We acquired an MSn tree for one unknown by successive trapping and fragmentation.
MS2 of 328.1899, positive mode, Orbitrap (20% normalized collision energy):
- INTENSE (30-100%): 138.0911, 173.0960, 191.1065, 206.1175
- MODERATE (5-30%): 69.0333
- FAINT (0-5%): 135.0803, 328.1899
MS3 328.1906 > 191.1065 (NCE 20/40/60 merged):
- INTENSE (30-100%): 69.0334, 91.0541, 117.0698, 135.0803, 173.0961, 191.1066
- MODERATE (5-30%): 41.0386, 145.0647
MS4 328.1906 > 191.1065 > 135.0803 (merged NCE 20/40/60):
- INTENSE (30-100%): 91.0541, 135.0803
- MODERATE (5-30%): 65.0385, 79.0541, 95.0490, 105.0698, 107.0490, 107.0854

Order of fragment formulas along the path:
C20H26NO3+ -(C8H11NO)-> C12H15O2+ -(C3H4O)-> C9H11O+
Adduct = [M+H]+
Formula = C20H25NO3
Smiles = CCc1ccc(OCCCC(=O)Nc2cc(C)ccc2OC)cc1
